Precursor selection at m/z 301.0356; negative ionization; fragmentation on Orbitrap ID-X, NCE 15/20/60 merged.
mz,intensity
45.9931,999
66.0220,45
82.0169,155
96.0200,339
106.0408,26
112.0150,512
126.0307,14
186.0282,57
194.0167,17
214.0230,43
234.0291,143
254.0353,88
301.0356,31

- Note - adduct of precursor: [M-H]-
- MONOISOTOPIC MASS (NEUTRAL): 302.0438
- Formula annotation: C8H7F5N4O3
- Write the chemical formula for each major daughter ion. 234.0291 C8H4F4N3O-; 112.0150 C3H2N3O2-; 96.0200 C3H2N3O-; 82.0169 C3H2N2O-; 45.9931 NO2-
- Which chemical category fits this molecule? Allyl-type 1,3-dipolar organic compounds / Organic nitro compounds
- Resolved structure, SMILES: FC(F)(F)C(F)(F)CNC(=O)Cn1ccnc1[N+](=O)[O-]
- Common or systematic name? EF-5
